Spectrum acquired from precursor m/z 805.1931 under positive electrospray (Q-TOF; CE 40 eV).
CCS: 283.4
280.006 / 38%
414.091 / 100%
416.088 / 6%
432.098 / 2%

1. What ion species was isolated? [2M+Na]+
2. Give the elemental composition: C18H16ClF2N5O
3. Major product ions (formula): 280.006 C10H6ClF2N3NaO+
4. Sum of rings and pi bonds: 12
5. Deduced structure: Cn1ncc2c1CCCC2Nc1cnn(-c2ccc(F)cc2F)c(=O)c1Cl
